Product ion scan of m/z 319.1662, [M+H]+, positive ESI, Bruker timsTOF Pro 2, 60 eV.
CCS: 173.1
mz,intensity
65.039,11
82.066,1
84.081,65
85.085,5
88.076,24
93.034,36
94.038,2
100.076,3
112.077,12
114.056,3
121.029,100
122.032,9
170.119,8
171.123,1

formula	C17H22N2O4
groups	amide, phenol, benzene ring, piperidine, morpholine
smiles	O=C(c1ccccc1O)N1CCCC(C(=O)N2CCOCC2)C1
name	2-[3-(morpholine-4-carbonyl)piperidine-1-carbonyl]phenol
